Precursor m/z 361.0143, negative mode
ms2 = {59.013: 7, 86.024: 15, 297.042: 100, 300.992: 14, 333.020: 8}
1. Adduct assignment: [M-H]-
2. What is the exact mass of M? 362.0225
3. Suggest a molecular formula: C17H12Cl2N2O3
4. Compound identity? Lorazepam acetate
5. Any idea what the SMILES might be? c1(C2=NC(OC(C)=O)C(=O)Nc3ccc(Cl)cc32)ccccc1Cl
6. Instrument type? Orbitrap ID-X
7. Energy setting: NCE 15%
